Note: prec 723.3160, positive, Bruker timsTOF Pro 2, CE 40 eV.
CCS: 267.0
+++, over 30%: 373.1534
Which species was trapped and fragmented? [2M+Na]+
MONOISOTOPIC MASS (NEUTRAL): 350.1630
Top-ranked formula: C21H22N2O3
Assign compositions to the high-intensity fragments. 373.1534 C21H22N2NaO3+
